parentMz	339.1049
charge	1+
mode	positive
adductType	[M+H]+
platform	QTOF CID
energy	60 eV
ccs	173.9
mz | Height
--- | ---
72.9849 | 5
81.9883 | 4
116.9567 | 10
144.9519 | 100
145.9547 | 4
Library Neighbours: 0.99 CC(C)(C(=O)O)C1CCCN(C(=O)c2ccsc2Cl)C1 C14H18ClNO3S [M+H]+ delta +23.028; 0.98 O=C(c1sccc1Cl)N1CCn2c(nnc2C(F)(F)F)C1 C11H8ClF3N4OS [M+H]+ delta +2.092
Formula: C15H19ClN4OS
Fragments: 144.9519 C5H2ClOS+; 116.9567 C4H2ClS+; 81.9883 C4H2S+
Name: 1-(3-chlorothiophene-2-carbonyl)-4-[4-(propan-2-yl)-4H-1,2,4-triazol-3-yl]piperidine
Smiles: CC(C)n1cnnc1C1CCN(C(=O)c2sccc2Cl)CC1
